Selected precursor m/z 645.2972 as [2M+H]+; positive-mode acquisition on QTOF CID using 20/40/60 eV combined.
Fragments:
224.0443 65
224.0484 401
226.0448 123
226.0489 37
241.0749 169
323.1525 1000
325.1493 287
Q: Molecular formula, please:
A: C17H23ClN2O2
Q: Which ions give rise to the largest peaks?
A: 323.1525 C17H24ClN2O2+, 224.0484 C11H11ClNO2+
Q: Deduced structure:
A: CCCC(=O)Nc1ccc(Cl)c(C(=O)NC2CCCCC2)c1
